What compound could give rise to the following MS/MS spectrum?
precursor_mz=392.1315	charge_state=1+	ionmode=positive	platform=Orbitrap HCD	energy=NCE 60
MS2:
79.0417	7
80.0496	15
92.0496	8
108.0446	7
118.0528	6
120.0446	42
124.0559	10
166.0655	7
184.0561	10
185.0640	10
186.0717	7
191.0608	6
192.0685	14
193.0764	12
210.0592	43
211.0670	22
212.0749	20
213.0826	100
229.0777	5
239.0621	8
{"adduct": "[M+H]+", "formula": "C21H15F2N5O", "groups": "amide; benzene ring; pyridine; aryl fluoride", "smiles": "Cc1c(F)cccc1NC(=O)c1nnn(-c2ccccc2F)c1-c1ccncc1"}
